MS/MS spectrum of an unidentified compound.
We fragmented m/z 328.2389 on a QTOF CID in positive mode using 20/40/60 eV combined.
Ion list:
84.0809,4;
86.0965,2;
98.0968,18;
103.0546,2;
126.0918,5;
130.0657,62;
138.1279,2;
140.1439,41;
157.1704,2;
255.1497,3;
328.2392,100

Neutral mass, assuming [M+H]+: 328.2389 - 1.0073 = 327.2316 Da.
Got 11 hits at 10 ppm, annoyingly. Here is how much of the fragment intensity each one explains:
C20H29N3O +1.7 ppm, 100%
C17H30FN3O2 -1.8 ppm, 53%
C18H34NO2P -3.3 ppm, 51%
C13H26FN9 +6.4 ppm, 51%
C17H33N3OS -8.6 ppm, 53%
Fragment-based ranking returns C20H29N3O; error = +1.7 ppm, RDBE = 8.
MS2 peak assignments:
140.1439 C9H18N+, loss of C11H12N2O
130.0657 C9H8N+, loss of C11H22N2O; indolylmethyl (quinolinium)
126.0918 C7H12NO+, loss of C13H18N2
98.0968 C6H12N+, loss of C14H18N2O
84.0809 C5H10N+, loss of C15H20N2O; tetrahydropyridinium (piperidine type)
Matched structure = N-(1-butylpiperidin-4-yl)-3-(1H-indol-3-yl)propanamide, C20H29N3O, c1(CCC(=O)NC2CCN(CCCC)CC2)c[nH]c2ccccc12
